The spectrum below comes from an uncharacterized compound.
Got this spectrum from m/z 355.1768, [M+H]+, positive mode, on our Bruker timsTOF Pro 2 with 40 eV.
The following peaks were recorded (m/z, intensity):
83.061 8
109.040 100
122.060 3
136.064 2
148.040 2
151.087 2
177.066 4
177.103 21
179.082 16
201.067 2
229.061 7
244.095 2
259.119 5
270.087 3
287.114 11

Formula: C19H22N4O3
Smiles: Cc1c(C(=O)Nc2ccc3c(c2)N(C)C(=O)CO3)cnn1C1CCCC1
